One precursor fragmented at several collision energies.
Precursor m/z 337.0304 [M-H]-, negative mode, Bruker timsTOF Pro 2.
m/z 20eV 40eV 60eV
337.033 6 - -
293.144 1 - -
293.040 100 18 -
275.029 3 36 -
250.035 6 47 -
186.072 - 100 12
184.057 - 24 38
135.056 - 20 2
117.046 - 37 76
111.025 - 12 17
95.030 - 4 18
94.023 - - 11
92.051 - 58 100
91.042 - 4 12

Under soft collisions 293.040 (C13H10FN2O3S-) leads; under hard collisions 92.051 (C6H6N-) leads.
Question: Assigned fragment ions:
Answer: 293.040 C13H10FN2O3S-; 275.029 C13H8FN2O2S-; 250.035 C12H9FNO2S-; 135.056 C7H7N2O-; 117.046 C7H5N2-; 111.025 C6H4FO-; 95.030 C6H4F-; 94.023 C6H3F-
Question: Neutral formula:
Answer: C14H11FN2O5S
Question: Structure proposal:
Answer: c1ccc(C(N)=O)c(NS(=O)(=O)c2ccc(C(=O)O)c(F)c2)c1
